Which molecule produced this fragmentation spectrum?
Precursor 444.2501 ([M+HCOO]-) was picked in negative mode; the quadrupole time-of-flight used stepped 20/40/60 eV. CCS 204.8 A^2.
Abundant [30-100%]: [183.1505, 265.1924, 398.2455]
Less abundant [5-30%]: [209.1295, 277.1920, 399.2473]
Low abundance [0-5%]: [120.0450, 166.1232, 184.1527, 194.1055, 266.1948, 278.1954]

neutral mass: 399.2522
precursor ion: C24H34N3O5-
fragments: 398.2455 C23H32N3O3-, 265.1924 C15H25N2O2-, 183.1505 C10H19N2O-
neutral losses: CH2O2 (formic acid from the adduct) to 398.2455
formula: C23H33N3O3
rdbe: 9
groups: amide, benzene ring, piperidine
smiles: CC(C)(NC(=O)C1CCCN(C(=O)c2ccccc2)C1)C(=O)NCC1CCCC1
